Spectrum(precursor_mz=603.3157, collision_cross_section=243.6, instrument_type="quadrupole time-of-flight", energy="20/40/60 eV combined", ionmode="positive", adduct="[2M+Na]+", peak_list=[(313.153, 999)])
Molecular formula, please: C16H22N2O3
Which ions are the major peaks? 313.153 C16H22N2NaO3+
